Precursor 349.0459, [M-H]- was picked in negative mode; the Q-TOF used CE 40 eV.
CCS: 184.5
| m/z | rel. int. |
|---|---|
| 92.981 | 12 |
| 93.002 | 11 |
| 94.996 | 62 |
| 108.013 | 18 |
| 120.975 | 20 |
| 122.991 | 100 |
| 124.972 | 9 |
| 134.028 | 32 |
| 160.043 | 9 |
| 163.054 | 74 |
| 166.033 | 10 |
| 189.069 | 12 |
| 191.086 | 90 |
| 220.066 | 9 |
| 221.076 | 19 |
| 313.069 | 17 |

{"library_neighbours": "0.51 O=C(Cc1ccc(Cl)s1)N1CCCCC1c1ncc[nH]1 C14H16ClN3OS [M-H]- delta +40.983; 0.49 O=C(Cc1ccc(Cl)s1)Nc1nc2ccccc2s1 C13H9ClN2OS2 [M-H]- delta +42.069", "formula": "C13H19ClN2O3S2", "fragments": "221.076 C11H13N2OS-; 191.086 C7H15N2O2S-; 163.054 C5H11N2O2S-; 134.028 C4H8NO2S-; 122.991 C6H3OS-; 120.975 C6HOS-; 108.013 C2H6NO2S-; 94.996 C5H3S-", "groups": "amide; sulfonamide; piperidine; thiophene; aryl chloride", "smiles": "CCS(=O)(=O)NC1CCN(C(=O)Cc2ccc(Cl)s2)CC1", "name": "N-{1-[2-(5-chlorothiophen-2-yl)acetyl]piperidin-4-yl}ethane-1-sulfonamide"}
